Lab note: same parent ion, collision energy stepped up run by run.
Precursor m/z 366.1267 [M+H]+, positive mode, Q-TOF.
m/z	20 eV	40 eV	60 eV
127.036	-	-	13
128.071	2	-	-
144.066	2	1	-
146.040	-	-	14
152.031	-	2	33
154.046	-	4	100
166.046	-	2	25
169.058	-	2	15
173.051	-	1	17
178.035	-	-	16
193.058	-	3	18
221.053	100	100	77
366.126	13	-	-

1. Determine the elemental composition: C17H17F2N3O4
2. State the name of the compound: methyl (4R)-1-[1-(2,4-difluorophenyl)-5-methyl-1H-pyrazole-4-carbonyl]-4-hydroxypyrrolidine-2-carboxylate
3. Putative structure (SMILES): COC(=O)C1CC(O)CN1C(=O)c1cnn(-c2ccc(F)cc2F)c1C
